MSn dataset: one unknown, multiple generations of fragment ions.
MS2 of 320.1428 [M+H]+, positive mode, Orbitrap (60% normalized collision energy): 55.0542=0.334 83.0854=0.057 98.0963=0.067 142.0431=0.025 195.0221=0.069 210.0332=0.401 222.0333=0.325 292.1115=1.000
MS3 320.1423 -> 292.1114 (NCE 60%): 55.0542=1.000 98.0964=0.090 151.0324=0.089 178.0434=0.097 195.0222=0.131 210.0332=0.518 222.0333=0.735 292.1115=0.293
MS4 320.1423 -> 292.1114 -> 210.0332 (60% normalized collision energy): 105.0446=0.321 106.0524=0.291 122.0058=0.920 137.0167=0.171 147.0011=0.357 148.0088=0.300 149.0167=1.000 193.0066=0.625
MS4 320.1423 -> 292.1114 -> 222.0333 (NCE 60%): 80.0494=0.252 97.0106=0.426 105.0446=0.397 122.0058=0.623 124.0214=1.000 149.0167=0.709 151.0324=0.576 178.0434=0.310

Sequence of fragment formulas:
C16H22N3O2S+ -(C2H4)-> C14H18N3O2S+ -(C5H10)-> C9H8N3O2S+
FORMULA	C16H21N3O2S
SMILES	CCOC(=O)c1sc2ncnc(N3CCCC(C)C3)c2c1C
NAME	ethyl 5-methyl-4-(3-methyl-1-piperidinyl)thieno[2,3-d]pyrimidine-6-carboxylate
